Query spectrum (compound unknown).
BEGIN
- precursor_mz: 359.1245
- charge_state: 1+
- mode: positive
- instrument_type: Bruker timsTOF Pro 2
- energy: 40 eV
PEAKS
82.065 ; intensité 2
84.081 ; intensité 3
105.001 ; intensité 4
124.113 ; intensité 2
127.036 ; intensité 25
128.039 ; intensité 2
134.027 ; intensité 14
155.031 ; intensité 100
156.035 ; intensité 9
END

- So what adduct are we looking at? [M+H]+
- Which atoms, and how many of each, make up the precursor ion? C16H21F2N2O3S+
- Calculated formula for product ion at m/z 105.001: C3H5O2S+
- Elemental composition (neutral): C16H20F2N2O3S
- Functional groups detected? amide, sulfonamide, benzene ring, piperidine
- Any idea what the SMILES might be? O=C(NC1CCN(S(=O)(=O)C2CC2)CC1)c1ccc(C(F)F)cc1
